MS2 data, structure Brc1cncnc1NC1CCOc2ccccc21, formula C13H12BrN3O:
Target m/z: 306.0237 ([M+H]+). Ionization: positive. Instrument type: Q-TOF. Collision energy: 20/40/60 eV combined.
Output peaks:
ms2:
- {mz: 77.039, intensity: 3, ann: "C6H5+"}
- {mz: 79.055, intensity: 3, ann: "C6H7+"}
- {mz: 95.048, intensity: 5, ann: "C6H7O+"}
- {mz: 103.054, intensity: 3, ann: "C8H7+"}
- {mz: 105.070, intensity: 17, ann: "C8H9+"}
- {mz: 133.065, intensity: 19, ann: "C9H9O+"}
- {mz: 146.956, intensity: 8}
- {mz: 173.966, intensity: 100, ann: "C4H5BrN3+"}
CCS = 161.8
